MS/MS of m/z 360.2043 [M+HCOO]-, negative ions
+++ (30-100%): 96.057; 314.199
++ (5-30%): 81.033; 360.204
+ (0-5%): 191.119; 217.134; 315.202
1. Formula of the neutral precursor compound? C17H25N5O
2. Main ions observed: 314.199 C17H24N5O-; 191.119 C11H15N2O-; 96.057 C4H6N3-
3. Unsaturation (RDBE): 8
4. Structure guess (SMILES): CCc1nncn1CCNC(=O)NC(C)(C)c1cccc(C)c1
5. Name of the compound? 3-[2-(3-ethyl-4H-1,2,4-triazol-4-yl)ethyl]-1-[2-(3-methylphenyl)propan-2-yl]urea
6. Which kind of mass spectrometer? Bruker timsTOF Pro 2
7. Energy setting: stepped 20/40/60 eV
8. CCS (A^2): 191.2
